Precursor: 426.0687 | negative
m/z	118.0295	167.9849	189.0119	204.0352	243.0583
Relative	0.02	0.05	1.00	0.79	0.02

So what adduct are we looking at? [M-H]-. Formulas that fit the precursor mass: C21H18ClN3O3S (+0.6 ppm), C20H18N3O4PS (+1.0 ppm), C13H22ClN5O5S2 (+2.1 ppm), C14H21Cl2FN5O3P (+3.9 ppm), C19H9N9O4 (-4.2 ppm); 134 CHNOPSFCl formulas within 5 ppm. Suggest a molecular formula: C21H18ClN3O3S. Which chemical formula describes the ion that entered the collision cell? C21H17ClN3O3S-. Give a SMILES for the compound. COc1ccc(-c2cn3c(CC(=O)Nc4ccc(OC)c(Cl)c4)csc3n2)cc1. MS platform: Orbitrap ID-X. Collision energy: 60% (normalized).
